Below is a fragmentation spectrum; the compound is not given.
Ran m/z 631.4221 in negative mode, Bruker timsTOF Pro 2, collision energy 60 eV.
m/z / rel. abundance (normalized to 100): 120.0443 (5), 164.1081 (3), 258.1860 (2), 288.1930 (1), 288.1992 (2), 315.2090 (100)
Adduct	[2M-H]-
Neutral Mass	316.2151
Fragments	315.2090 C19H27N2O2-; 164.1081 C10H14NO-; 120.0443 C7H6NO-
Formula	C19H28N2O2
Groups	phenol; aniline nitrogen; nitrile; benzene ring
Name	4-{3-[(3-hydroxyphenyl)(2-methylpropyl)amino]propyl}oxane-4-carbonitrile
Smiles	CC(C)CN(CCCC1(C#N)CCOCC1)c1cccc(O)c1
